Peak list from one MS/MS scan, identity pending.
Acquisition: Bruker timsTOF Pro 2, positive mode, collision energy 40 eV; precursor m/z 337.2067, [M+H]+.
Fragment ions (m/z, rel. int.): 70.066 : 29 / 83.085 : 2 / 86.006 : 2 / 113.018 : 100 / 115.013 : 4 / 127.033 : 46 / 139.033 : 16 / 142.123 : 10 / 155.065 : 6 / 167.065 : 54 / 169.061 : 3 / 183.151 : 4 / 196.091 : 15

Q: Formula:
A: C17H28N4OS
Q: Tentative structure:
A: O=C(CCNC1CCN(c2nccs2)CC1)NC1CCCCC1
Q: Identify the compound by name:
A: N-cyclohexyl-3-{[1-(1,3-thiazol-2-yl)piperidin-4-yl]amino}propanamide
